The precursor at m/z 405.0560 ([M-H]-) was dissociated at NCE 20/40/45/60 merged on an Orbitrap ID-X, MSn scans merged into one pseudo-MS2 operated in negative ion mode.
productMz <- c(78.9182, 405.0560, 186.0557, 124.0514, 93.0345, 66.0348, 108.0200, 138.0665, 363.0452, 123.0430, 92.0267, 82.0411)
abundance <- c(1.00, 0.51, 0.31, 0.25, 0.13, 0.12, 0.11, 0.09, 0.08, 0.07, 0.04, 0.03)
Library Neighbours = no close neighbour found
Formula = C17H19BrN4O3
Fragments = 124.0514 C5H6N3O-; 78.9182 Br-; 66.0348 C4H4N-
Smiles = COc1ccc(Br)c(C(=O)N2CCC(n3cc(NC(C)=O)cn3)C2)c1
